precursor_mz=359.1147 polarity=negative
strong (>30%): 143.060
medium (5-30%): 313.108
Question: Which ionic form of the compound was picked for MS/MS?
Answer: [M+HCOO]-
Question: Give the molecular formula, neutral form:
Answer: C19H14N4O
Question: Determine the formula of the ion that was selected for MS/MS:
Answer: C20H15N4O3-
Question: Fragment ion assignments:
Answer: 313.108 C19H13N4O-
Question: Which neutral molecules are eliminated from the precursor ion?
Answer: CH2O2 (formic acid from the adduct) to 313.108
Question: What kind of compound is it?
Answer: Organoheterocyclic compounds / Quinolines and derivatives
Question: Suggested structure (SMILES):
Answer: O=C(Nc1ccc2ncccc2c1)Nc1ccc2ncccc2c1
Question: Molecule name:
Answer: 1,3-Di-6-quinolylurea
Question: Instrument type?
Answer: Orbitrap ID-X
Question: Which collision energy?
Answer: NCE 20
